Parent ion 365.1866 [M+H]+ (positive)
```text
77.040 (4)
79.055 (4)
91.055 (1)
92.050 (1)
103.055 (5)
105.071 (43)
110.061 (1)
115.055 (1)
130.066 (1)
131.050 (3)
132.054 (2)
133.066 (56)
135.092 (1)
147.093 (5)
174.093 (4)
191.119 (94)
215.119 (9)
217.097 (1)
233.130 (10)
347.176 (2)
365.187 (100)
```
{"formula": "C22H24N2O3", "groups": "amide; lactam; benzene ring", "smiles": "O=C(CC1CCOc2ccccc21)Nc1cccc(N2CCCCC2=O)c1", "instrument": "Bruker timsTOF Pro 2", "collision_energy": "stepped 20/40/60 eV", "ccs": "188.8"}
